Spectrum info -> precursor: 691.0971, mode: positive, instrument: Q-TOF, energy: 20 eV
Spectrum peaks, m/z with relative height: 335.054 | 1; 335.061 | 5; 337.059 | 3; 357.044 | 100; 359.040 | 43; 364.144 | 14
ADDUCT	[2M+Na]+
NEUTRAL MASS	334.0543
FORMULA	C16H15ClN2O2S
